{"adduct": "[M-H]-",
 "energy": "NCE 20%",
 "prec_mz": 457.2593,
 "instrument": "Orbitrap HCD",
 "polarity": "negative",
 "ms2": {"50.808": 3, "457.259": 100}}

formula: C27H38O6
